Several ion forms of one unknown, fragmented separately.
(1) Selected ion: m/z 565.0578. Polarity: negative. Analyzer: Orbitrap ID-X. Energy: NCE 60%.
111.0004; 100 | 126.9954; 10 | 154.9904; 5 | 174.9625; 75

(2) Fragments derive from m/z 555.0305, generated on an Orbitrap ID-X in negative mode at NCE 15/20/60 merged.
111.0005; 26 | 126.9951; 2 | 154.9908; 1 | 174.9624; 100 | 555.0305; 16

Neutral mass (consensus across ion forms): 520.0596 from 565.0578 as [M+HCOO]-, 520.0611 from 555.0305 as [M+Cl]-
Provide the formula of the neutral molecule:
C20H17ClF4N4O4S
MS2 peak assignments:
from the [M+HCOO]- precursor, 174.9625 C6H4ClO2S-, 111.0004 C6H4Cl-
What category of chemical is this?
Oxadiazoles
Elucidated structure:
n1conc1-c1ccc(CN(C(CCC(F)(F)F)C(N)=O)S(=O)(=O)c2ccc(Cl)cc2)c(F)c1
Annotated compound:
Avagacestat
